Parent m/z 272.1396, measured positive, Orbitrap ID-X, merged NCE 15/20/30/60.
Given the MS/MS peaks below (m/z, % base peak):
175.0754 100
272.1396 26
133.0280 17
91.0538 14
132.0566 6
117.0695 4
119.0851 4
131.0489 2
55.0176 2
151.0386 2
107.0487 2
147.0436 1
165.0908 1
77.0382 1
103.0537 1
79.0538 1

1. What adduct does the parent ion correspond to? [M+H]+
2. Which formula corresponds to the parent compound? C15H17N3O2
3. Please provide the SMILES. CC1(C)COc2ccc(C(=O)NCc3ccn[nH]3)cc21
